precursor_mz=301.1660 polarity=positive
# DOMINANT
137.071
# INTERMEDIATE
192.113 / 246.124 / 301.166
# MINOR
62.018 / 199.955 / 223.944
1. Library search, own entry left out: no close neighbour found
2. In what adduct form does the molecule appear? [M+H]+
3. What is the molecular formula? C16H20N4O2
4. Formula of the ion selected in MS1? C16H21N4O2+
5. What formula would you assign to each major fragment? 192.113 C10H14N3O+, 137.071 C7H9N2O+
6. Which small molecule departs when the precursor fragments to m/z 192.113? C6H7NO
7. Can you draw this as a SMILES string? Cc1cc(OC2CN(C(=O)c3c(C)nn(C)c3C)C2)ccn1
8. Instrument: Orbitrap ID-X
9. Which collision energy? NCE 20%
